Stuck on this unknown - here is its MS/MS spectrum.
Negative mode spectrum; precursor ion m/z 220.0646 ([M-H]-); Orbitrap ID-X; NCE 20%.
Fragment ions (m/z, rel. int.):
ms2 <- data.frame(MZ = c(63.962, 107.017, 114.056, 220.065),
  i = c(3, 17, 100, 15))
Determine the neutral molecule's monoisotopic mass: 221.0722. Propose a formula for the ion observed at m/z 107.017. C3H7O2S-. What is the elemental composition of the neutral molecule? C8H15NO4S. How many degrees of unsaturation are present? 2. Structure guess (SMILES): CCCS(=O)(=O)N1CCCC1C(=O)O.
